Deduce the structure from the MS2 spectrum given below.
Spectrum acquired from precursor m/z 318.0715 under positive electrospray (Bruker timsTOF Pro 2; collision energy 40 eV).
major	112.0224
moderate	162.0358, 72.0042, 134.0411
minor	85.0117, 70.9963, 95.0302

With [M+H]+ as the ion type, we get M = 318.0715 - 1.0073 = 317.0642.
Formula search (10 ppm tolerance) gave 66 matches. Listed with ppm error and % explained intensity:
C8H12FN9S2 +0.4 ppm, 100%
C10H7F4N7O -1.9 ppm, 100%
C9H11F4N3O5 +2.3 ppm, 100%
C15H12FN3O2S +2.5 ppm, 100%
The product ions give C15H12FN3O2S and C8H12FN9S2 the same support; formula: C15H12FN3O2S (+2.5 ppm, RDBE 11).
Main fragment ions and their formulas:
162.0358 C9H5FNO+, loss of C6H8N2OS
134.0411 C8H5FN+, loss of C7H8N2O2S
95.0302 C6H4F+, loss of C9H9N3O2S
Putative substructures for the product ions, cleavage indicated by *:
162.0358 *c1cc(-c2cccc(F)c2)no1
95.0302 *c1cccc(F)c1
Result: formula C15H12FN3O2S, SMILES Cc1csc(CNC(=O)c2cc(-c3cccc(F)c3)no2)n1
